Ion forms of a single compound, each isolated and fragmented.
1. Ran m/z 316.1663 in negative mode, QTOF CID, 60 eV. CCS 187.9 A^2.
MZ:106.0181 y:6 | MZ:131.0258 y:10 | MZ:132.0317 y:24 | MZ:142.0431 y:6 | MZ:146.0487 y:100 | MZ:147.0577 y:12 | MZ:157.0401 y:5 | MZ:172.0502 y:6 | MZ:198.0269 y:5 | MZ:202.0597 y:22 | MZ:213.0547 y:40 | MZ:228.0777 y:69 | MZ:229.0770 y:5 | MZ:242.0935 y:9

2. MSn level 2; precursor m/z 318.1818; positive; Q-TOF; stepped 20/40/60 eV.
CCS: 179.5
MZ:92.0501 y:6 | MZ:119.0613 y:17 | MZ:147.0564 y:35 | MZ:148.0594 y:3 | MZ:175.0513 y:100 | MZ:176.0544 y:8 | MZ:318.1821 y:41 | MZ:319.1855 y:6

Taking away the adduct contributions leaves 317.1736 from 316.1663 as [M-H]-; 317.1745 from 318.1818 as [M+H]+.
Formula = C17H23N3O3
Fragments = from the [M+H]+ precursor, 175.0513 C9H7N2O2+; 147.0564 C8H7N2O+; 119.0613 C7H7N2+; 92.0501 C6H6N+
Smiles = CC(C)CC1COCCN1C(=O)c1ccc2c(c1)[nH]c(=O)n2C
